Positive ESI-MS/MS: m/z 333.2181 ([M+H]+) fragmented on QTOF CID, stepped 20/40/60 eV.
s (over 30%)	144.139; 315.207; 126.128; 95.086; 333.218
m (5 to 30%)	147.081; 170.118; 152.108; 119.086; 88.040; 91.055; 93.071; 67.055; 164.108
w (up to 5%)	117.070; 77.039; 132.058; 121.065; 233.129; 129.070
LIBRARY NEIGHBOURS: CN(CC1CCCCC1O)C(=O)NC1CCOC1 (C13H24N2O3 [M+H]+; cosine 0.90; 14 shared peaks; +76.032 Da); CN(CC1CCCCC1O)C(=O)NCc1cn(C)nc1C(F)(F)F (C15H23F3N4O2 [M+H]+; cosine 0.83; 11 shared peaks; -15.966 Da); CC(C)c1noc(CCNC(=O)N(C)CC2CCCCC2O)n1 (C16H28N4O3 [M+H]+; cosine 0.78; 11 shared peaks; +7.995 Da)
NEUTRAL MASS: 332.2100
CANDIDATE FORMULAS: C19H28N2O3 (+2.5 ppm), C14H28F4N2O2 (+6.4 ppm), C14H26F2N6O (-8.4 ppm), C16H29F5O (-9.1 ppm); 19 CHNOPSFCl formulas within 10 ppm
FORMULA: C19H28N2O3
NEUTRAL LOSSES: H2O (water) to 315.207
SMILES: Cc1cccc2c1OCC(NC(=O)N(C)CC1CCCCC1O)C2
